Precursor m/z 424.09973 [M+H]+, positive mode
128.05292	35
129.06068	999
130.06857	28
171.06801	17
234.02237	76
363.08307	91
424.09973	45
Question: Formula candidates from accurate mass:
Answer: C18H21N3O5S2 (+0.5 ppm), C18H13N7O6 (-0.7 ppm), C13H19ClF5N5OS (+1.3 ppm), C17H17F4NO7 (-3.9 ppm), C20H22ClNO5S (+4.1 ppm); 113 CHNOPSFCl formulas within 5 ppm
Question: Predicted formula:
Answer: C18H21N3O5S2
Question: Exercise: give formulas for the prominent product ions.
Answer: 363.08307 C17H19N2O3S2+, 234.02237 C11H8NO3S+, 129.06068 C6H11NS+, 128.05292 C6H10NS+
Question: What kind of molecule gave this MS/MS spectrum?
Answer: Organooxygen compounds / Ethers
Question: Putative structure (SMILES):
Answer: CC1(C)SCCN(S(=O)(=O)c2ccc(Oc3ccncc3)cc2)C1C(=O)NO
Question: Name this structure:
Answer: Prinomastat
Question: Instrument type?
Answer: Orbitrap ID-X
Question: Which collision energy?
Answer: 30% (normalized)
